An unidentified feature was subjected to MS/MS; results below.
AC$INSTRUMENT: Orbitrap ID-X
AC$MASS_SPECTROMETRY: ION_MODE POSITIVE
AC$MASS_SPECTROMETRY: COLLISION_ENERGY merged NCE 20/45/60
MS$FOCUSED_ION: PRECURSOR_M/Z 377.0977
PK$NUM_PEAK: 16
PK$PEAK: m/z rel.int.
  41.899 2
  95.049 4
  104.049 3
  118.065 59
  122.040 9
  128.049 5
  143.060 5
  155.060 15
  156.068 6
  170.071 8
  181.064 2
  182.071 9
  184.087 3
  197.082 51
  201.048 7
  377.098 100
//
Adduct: [M+H]+
Formula: C19H13FN6S
Smiles: Cc1c(-c2nn3c(-c4cccc(F)c4)nnc3s2)cnn1-c1ccccc1
Name: 3-(3-fluorophenyl)-6-(5-methyl-1-phenyl-1H-pyrazol-4-yl)[1,2,4]triazolo[3,4-b][1,3,4]thiadiazole
